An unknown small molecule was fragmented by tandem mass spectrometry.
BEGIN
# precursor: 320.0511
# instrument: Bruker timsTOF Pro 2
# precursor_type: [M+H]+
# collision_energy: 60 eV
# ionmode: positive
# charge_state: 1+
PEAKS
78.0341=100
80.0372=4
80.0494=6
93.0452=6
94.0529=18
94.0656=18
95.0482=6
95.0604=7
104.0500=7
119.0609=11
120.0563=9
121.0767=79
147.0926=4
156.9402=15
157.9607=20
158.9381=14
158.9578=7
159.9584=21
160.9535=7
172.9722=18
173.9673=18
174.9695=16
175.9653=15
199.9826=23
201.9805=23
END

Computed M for [M+H]+: 320.0511 - 1.0073 = 319.0438
The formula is C13H14BrN5 (+1.8 ppm, RDBE 9).
Annotated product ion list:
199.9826 C6H7BrN3+, loss of C7H8N2
173.9673 C4H5BrN3+, loss of C9H10N2
156.9402 C4H2BrN2+, loss of C9H13N3
121.0767 C7H9N2+, loss of C6H6BrN3
119.0609 C7H7N2+, loss of C6H8BrN3
94.0529 C5H6N2+, loss of C8H9BrN3
78.0341 C5H4N+, loss of C8H11BrN4
Rough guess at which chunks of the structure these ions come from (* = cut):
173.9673 *N(*)c1ncc(Br)cn1
156.9402 *c1ncc(Br)cn1
94.0529 *N(*)c1ccccn1
78.0341 *c1ccccn1
With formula C13H14BrN5, the structure that explains the spectrum is C1CN(c2ncc(Br)cn2)CCN1c1ccccn1.
Similar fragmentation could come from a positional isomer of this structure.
